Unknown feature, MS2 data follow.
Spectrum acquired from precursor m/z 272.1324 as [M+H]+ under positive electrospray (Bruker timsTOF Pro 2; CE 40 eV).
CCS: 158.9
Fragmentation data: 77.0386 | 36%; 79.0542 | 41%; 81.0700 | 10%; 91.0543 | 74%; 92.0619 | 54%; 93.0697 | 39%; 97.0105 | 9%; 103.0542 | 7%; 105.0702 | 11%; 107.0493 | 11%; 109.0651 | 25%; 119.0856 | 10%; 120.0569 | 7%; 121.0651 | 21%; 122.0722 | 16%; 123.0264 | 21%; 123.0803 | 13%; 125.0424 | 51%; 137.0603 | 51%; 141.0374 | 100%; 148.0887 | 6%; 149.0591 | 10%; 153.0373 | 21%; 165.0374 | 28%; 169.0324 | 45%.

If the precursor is [M+H]+, then M = 272.1324 - 1.0073 = 271.1251 Da.
There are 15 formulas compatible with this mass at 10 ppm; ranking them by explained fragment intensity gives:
C13H21NO3S +3.4 ppm, 99%
C11H15F2N5O +2.4 ppm, 61%
C11H18FN5S -5.8 ppm, 53%
Peak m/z 125.0424 is consistent with C7H9S+, a subformula of C13H21NO3S but not of C11H15F2N5O.
Most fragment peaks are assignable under C13H21NO3S, so it is kept (+3.4 ppm, RDBE 4).
Diagnostic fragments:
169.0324 C8H9O2S+, loss of C5H13NO
141.0374 C7H9OS+, loss of C6H13NO2
125.0424 C7H9S+, loss of C6H13NO3
92.0619 C7H8+, loss of C6H14NO3S
91.0543 C7H7+, loss of C6H15NO3S
The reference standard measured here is N,N,4,5-tetramethyl-2-propoxybenzene-1-sulfonamide, C13H21NO3S, CCCOc1cc(C)c(C)cc1S(=O)(=O)N(C)C.
